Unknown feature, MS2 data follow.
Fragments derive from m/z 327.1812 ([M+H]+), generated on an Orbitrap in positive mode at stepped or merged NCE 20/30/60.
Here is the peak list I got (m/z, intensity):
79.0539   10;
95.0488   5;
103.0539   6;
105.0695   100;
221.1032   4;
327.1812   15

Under [M+H]+, neutral M equals 327.1812 - 1.0073 = 326.1739 Da.
formula_candidates=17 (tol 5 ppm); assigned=C18H22N4O2; error=-1.1 ppm; rdbe=10
Working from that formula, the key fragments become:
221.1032 C10H13N4O2+, loss of C8H10
105.0695 C8H9+, loss of C10H14N4O2
103.0539 C8H7+, loss of C10H16N4O2
79.0539 C6H7+, loss of C12H16N4O2
Proposed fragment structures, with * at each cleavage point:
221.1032 *N(C)C(=O)c1ccnc(N2CCOCC2)n1
105.0695 *Cc1ccccc1C
103.0539 *Cc1ccccc1C
79.0539 *c1ccccc1*
The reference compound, Cc1ccccc1CN(C)C(=O)c1ccnc(N2CCOCC2)n1, has the formula C18H22N4O2.
